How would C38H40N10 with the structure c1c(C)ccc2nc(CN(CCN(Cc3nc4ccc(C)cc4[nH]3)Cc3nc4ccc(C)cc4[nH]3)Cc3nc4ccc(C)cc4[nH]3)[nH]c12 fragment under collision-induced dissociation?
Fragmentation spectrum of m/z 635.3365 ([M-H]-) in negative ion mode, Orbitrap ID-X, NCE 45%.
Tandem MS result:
160.0879: 3
203.1297: 40
347.1973: 100
491.2661: 9
